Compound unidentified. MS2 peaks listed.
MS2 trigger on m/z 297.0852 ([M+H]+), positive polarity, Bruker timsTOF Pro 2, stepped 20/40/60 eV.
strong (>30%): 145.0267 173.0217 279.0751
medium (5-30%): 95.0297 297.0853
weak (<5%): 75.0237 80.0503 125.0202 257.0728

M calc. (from [M+H]+): 297.0852 - 1.0073 = 296.0779 Da
Accurate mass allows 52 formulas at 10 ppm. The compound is C14H11F3N2O2 (+2.2 ppm, 9 rings plus double bonds).
Fragments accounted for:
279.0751 C14H10F3N2O+, loss of water (H2O)
257.0728 C14H10FN2O2+, loss of F2H2
173.0217 C8H4F3O+, loss of C6H8N2O
145.0267 C7H4F3+, loss of C7H8N2O2
125.0202 C7H3F2+, loss of C7H9FN2O2
Structural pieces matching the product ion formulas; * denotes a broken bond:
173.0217 *C(=O)c1ccccc1C(F)(F)F
145.0267 *c1ccccc1C(F)(F)F
Compound: Cn1cccc(NC(=O)c2ccccc2C(F)(F)F)c1=O; Formula: C14H11F3N2O2
